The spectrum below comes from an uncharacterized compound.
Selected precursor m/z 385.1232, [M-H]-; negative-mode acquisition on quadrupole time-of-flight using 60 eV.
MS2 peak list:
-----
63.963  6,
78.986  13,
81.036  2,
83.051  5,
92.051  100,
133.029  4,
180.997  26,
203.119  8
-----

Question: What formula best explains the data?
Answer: C20H22N2O4S
Question: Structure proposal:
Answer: CS(=O)(=O)c1ccccc1C(=O)N1CCCC(C(=O)Nc2ccccc2)C1
Question: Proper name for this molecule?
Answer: 1-(2-methanesulfonylbenzoyl)-N-phenylpiperidine-3-carboxamide
